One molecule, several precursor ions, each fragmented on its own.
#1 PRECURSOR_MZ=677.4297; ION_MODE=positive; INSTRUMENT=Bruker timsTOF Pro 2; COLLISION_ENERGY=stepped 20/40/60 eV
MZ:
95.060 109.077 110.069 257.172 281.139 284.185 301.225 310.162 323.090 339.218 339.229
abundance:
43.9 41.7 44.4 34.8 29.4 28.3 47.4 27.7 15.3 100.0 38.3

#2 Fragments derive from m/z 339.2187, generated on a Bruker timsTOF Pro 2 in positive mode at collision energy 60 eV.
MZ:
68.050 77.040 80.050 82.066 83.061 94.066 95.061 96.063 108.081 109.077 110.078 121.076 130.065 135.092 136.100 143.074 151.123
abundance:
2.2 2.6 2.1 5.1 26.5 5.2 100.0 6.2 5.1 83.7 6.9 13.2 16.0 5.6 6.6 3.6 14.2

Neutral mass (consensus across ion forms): 338.2112 from 677.4297 as [2M+H]+; 338.2114 from 339.2187 as [M+H]+
Molecular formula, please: C20H26N4O
MS2 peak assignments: from the [M+H]+ precursor, 151.123 C9H15N2+; 136.100 C8H12N2+; 130.065 C9H8N+; 95.061 C5H7N2+; 83.061 C4H7N2+
Putative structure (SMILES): Cn1cc(C(NC(=O)CCc2c[nH]c3ccccc23)C(C)(C)C)cn1
Compound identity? N-[2,2-dimethyl-1-(1-methyl-1H-pyrazol-4-yl)propyl]-3-(1H-indol-3-yl)propanamide
